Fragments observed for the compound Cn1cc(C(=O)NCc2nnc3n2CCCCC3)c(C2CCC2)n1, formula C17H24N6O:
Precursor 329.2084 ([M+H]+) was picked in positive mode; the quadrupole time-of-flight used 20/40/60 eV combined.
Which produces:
Major, >30%: 135.055 [C7H7N2O+]; 163.087 [C9H11N2O+]; 329.209 [C17H25N6O+] | Moderate, 5-30%: 94.065; 135.092 [C8H11N2+]; 150.103 [C8H12N3+] | Minor, <5%: 77.038; 80.049; 95.063; 107.060 [C6H7N2+]; 108.081; 120.068 [C7H8N2+]; 121.076 [C7H9N2+]; 133.076 [C8H9N2+]; 145.076 [C9H9N2+]; 301.177 [C15H21N6O+]
CCS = 186.4
